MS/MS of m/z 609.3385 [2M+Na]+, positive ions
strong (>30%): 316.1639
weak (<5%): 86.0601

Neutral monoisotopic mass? 293.1739
What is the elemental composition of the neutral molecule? C15H23N3O3
What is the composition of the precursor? C30H46N6NaO6+
Label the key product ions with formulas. 316.1639 C15H23N3NaO3+
Give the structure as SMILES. O=C(CCC1CCCCC1)N1CCOCC1c1ncon1
Instrument: Bruker timsTOF Pro 2
Which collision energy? stepped 20/40/60 eV
CCS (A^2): 248.7
